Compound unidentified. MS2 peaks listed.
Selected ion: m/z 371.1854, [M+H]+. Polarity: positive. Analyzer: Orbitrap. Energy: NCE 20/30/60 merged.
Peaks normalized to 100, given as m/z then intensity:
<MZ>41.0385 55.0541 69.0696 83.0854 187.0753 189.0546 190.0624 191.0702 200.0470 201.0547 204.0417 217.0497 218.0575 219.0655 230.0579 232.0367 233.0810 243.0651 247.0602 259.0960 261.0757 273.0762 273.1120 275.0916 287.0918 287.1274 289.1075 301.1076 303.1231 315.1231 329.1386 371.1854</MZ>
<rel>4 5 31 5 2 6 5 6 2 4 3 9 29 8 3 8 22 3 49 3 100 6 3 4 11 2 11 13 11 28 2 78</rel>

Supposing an [M+H]+ ion, M works out to 371.1854 - 1.0073 = 370.1781 Da.
Candidates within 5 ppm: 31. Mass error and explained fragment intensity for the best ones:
C22H26O5 +0.3 ppm, 100%
C10H27ClN10OS +0.7 ppm, 97%
C20H28F2O2S +0.9 ppm, 100%
C13H28F2N6S2 -1.0 ppm, 75%
C12H24F2N6O5 +1.3 ppm, 81%
Fragment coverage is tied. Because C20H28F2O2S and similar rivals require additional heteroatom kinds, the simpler C22H26O5 is chosen (+0.3 ppm; RDBE 10).
The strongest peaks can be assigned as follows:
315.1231 C18H19O5+, loss of C4H8
301.1076 C17H17O5+, loss of C5H10
289.1075 C16H17O5+, loss of C6H10
287.0918 C16H15O5+, loss of C6H12
261.0757 C14H13O5+, loss of C8H14
247.0602 C13H11O5+, loss of C9H16
233.0810 C13H13O4+, loss of C9H14O
218.0575 C12H10O4+, loss of C10H17O
69.0696 C5H9+, loss of C17H18O5; prenyl cation
Substructure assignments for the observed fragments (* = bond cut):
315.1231 *CCC1(C)c2c(O)cc3c(c2OC1C)C(=O)C(C)=C(OC)C3=O
301.1076 *CC1(C)c2c(O)cc3c(c2OC1C)C(=O)C(C)=C(OC)C3=O
289.1075 *C1(C)c2c(O)cc3c(c2OC1C)C(=O)C(C)=C(OC)C3=O
287.0918 *C1(C)c2c(O)cc3c(c2OC1C)C(=O)C(C)=C(OC)C3=O
Ontology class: Organoheterocyclic compounds / Naphthofurans
The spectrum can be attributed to Furaquinocin C, C22H26O5, COC1=C(C)C(=O)c2c(cc(O)c3c2OC(C)C3(C)CCC=C(C)C)C1=O.
